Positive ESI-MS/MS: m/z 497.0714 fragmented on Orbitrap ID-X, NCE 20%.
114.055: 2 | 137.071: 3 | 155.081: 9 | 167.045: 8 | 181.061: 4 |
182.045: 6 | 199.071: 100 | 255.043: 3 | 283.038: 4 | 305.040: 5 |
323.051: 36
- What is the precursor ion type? [M+H]+
- Write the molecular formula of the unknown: C15H18F2N6O7S2
- What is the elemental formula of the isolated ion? C15H19F2N6O7S2+
- Main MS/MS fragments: 323.051 C11H13F2N2O5S+; 305.040 C11H11F2N2O4S+; 199.071 C6H13F2N2OS+; 182.045 C8H8NO4+; 167.045 C7H7N2O3+
- Which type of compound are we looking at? Carboxylic acids and derivatives / Amino acids, peptides, and analogues
- Compound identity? Flomoxef
- Give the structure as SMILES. COC1(NC(=O)CSC(F)F)C(=O)N2C(C(=O)O)=C(CSc3nnnn3CCO)COC21
